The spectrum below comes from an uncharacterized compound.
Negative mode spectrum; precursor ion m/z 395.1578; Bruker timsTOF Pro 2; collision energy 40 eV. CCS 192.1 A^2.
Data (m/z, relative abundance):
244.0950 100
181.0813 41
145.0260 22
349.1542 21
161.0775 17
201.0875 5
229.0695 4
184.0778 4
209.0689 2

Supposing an [M+HCOO]- ion, M works out to 395.1578 - 44.9982 = 350.1596 Da.
Taking C19H21F3N2O from the 56 candidates at 10 ppm (-2.9 ppm error, RDBE 9).
Breaking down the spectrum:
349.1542 C19H20F3N2O-, loss of formic acid from the adduct (CH2O2)
244.0950 C12H13F3NO-, loss of C8H9NO2
145.0260 C7H4F3-, loss of C13H18N2O3
Cleavage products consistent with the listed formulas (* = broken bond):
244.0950 *C(C)C(=O)NC(C)c1cccc(C(F)(F)F)c1
145.0260 *c1cccc(C(F)(F)F)c1
Structure: C(C)(C(=O)NC(C)c1cccc(C(F)(F)F)c1)C(N)c1ccccc1 (C19H21F3N2O).
